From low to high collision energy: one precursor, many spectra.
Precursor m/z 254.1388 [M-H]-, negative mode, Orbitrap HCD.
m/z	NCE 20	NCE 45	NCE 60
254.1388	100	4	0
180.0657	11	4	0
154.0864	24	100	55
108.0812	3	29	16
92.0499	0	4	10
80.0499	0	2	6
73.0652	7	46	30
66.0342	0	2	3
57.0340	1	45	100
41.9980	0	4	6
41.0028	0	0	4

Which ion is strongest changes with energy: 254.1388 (C13H20NO4-) at the low end, 57.0340 (C3H5O-) at the high end.
FRAGMENTS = 180.0657 C9H10NO3-, 154.0864 C8H12NO2-, 108.0812 C7H10N-, 73.0652 C4H9O-, 57.0340 C3H5O-
FORMULA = C13H21NO4
SMILES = CC(C)(C)OC(=O)N1CC2C(C1C(=O)O)C2(C)C
